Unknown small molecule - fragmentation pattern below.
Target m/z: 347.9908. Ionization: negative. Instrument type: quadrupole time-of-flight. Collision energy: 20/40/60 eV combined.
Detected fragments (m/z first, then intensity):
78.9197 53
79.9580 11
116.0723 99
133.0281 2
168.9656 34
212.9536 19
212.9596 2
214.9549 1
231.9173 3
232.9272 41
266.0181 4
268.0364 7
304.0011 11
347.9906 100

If [M-H]- is correct, the neutral compound is 347.9908 + 1.0073 = 348.9981 Da.
Elemental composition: C12H16BrNO4S, -0.8 ppm, RDBE 5.
Can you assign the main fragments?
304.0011 C11H15BrNO2S-, loss of carbon dioxide (CO2)
232.9272 C7H6BrO2S-, loss of C5H9NO2
168.9656 C7H6Br-, loss of C5H9NO4S
116.0723 C5H10NO2-, loss of C7H5BrO2S
79.9580 O3S-, loss of C12H15BrNO
78.9197 Br-, loss of C12H15NO4S; bromide
Q: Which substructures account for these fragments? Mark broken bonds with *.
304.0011 *CN(CCC)S(=O)(=O)Cc1ccc(Br)cc1
232.9272 *S(=O)(=O)Cc1ccc(Br)cc1
168.9656 *Cc1ccc(Br)cc1
116.0723 *N(CCC)CC(=O)O
This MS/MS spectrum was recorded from C(c1ccc(Br)cc1)S(=O)(=O)N(CCC)CC(=O)O, which has the formula C12H16BrNO4S.
